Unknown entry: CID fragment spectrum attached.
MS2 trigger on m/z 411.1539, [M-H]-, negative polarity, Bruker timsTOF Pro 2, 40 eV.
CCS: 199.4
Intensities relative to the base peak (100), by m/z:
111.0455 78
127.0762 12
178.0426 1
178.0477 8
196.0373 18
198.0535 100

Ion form [M-H]-; neutral M computed as 411.1539 + 1.0073 = 412.1612.
151 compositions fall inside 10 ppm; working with C20H23F3N2O4 (+0.4 ppm; RDBE 9).
Can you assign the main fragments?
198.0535 C10H7F3N-, loss of C10H15NO4
196.0373 C10H5F3N-, loss of C10H17NO4
178.0477 C10H6F2N-, loss of C10H16FNO4
127.0762 C7H11O2-, loss of C13H11F3N2O2
111.0455 C6H7O2-, loss of C14H15F3N2O2
Verdict: CCOC(=O)C1(CNC(=O)c2cc3cc(C(F)(F)F)ccc3n2C)CCCOC1 (formula C20H23F3N2O4).
Why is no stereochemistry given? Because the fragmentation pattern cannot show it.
